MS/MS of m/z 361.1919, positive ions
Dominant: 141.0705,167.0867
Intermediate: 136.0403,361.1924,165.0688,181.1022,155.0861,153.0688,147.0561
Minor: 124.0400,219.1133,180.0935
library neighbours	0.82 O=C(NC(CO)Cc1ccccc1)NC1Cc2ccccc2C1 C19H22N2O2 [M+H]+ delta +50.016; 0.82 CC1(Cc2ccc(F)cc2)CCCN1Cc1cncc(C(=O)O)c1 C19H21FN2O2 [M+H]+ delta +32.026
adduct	[M+H]+
candidate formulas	C23H24N2O2 (+2.3 ppm), C11H30FN6O2PS (-7.3 ppm), C16H29N2O5P (+8.9 ppm); 57 CHNOPSFCl formulas within 10 ppm
formula	C23H24N2O2
fragments	181.1022 C14H13+, 167.0867 C13H11+, 165.0688 C13H9+, 141.0705 C11H9+, 136.0403 C7H6NO2+
smiles	CC1(Cc2cccc3ccccc23)CCCN1Cc1ncccc1C(=O)O
instrument	Bruker timsTOF Pro 2
collision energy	40 eV
ccs	178.6
